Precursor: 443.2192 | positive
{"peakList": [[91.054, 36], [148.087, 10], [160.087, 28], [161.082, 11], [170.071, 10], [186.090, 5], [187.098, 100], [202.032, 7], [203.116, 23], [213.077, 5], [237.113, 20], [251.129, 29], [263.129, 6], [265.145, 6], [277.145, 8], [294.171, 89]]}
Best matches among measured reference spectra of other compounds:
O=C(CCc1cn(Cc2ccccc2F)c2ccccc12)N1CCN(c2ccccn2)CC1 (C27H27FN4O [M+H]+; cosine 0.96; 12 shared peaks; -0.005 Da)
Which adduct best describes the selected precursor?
[M+H]+
Which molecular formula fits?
C25H26N6O2
Fragment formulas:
294.171 C17H20N5+; 251.129 C15H15N4+; 237.113 C14H13N4+; 203.116 C10H13N5+; 187.098 C10H11N4+; 161.082 C8H9N4+; 160.087 C9H10N3+; 91.054 C7H7+
What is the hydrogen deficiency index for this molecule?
16
What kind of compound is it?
Benzene and substituted derivatives
2D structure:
COc1ccc(NC(=O)N2CCC3(C2)Nc2cccnc2N=C3NCc2ccccc2)cc1
Instrument:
Orbitrap ID-X
Which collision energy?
45% (normalized)
